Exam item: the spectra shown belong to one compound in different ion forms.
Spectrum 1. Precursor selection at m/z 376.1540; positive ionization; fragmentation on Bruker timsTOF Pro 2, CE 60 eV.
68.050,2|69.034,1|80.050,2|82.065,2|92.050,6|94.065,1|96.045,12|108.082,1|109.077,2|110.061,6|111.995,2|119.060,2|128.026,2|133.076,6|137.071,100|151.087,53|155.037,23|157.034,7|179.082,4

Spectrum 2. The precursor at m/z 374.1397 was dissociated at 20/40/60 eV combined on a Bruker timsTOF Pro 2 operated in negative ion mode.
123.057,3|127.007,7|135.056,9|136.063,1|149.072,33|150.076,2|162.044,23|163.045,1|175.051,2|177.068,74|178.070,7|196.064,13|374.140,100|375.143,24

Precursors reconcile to 375.1467 from 376.1540 as [M+H]+; 375.1470 from 374.1397 as [M-H]-.
Question: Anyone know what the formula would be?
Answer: C18H22ClN5O2
Question: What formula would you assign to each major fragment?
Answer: from the [M-H]- precursor, 196.064 C9H11ClN3-, 177.068 C9H9N2O2-, 149.072 C8H9N2O-, 135.056 C7H7N2O-, 127.007 C5H4ClN2-
Question: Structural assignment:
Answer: Cc1nc(C)c(CCC(=O)N2CCN(c3ncccc3Cl)CC2)c(=O)[nH]1
